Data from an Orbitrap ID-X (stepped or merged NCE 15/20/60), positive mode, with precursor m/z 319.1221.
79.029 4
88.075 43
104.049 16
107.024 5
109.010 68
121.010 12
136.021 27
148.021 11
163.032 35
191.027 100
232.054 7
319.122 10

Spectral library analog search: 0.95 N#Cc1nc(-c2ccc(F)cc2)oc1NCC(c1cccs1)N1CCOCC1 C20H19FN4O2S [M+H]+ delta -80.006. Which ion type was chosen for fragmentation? [M+H]+. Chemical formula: C15H18N4O2S. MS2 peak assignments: 163.032 C8H7N2S+; 109.010 C6H5S+; 88.075 C4H10NO+. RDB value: 9. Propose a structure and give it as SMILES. Cc1nc(C#N)c(NCC(c2cccs2)N2CCOCC2)o1.
